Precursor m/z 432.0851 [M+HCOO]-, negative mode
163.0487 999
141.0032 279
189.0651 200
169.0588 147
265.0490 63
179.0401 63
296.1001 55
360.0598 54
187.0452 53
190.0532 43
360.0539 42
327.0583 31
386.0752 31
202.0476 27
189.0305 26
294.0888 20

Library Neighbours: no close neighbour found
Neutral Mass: 387.0864
Candidate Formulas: C16H16F3N3O3S (+1.2 ppm), C9H20ClF2N3O9 (+3.3 ppm), C21H13F4NO2 (-3.5 ppm); 165 CHNOPSFCl formulas within 10 ppm
Formula: C16H16F3N3O3S
Fragments: 163.0487 C6H6F3N2-
Groups: amide; sulfone; benzene ring; pyrazole; trifluoromethyl
Smiles: CCn1ncc(C(=O)N2CCS(=O)(=O)c3ccccc3C2)c1C(F)(F)F
Instrument: Bruker timsTOF Pro 2
Collision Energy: 40 eV
Ccs: 186.9
